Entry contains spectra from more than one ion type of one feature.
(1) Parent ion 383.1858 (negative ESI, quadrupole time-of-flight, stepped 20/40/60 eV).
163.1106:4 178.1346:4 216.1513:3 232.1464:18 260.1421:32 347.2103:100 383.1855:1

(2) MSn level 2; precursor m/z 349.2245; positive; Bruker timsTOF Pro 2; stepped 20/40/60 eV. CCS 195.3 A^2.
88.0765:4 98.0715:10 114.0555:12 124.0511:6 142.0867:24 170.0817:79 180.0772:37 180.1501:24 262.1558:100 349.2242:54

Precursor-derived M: 348.2164 from 383.1858 as [M+Cl]-, 348.2172 from 349.2245 as [M+H]+.
1. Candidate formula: C18H28N4O3
2. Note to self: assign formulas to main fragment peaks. from the [M+H]+ precursor, 262.1558 C14H20N3O2+; 180.1501 C10H18N3+; 180.0772 C8H10N3O2+; 170.0817 C8H12NO3+; 142.0867 C7H12NO2+
3. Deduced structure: Cn1nc(C2CCCCC2)cc1NC(=O)CCC(=O)N1CCOCC1
